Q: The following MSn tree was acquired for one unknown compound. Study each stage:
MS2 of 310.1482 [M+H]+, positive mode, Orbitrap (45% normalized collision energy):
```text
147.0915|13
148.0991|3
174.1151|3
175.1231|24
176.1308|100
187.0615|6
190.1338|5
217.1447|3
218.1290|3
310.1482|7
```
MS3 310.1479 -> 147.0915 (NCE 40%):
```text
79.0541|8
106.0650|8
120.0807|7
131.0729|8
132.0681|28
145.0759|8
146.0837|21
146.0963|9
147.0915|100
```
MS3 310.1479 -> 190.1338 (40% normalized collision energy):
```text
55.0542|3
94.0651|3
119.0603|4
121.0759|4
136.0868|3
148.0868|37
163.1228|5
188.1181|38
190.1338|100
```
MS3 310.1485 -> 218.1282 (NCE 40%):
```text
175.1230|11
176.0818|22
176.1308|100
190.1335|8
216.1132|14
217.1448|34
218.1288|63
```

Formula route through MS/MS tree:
C14H18F2N5O+ -(C5H7F2N3O)-> C9H11N2+
C14H18F2N5O+ -(C3H2F2N2O)-> C11H16N3+
Molecular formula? C14H17F2N5O
Candidate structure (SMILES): Cc1cc(CNc2nnc(C(F)F)o2)cc(N2CCCC2)n1
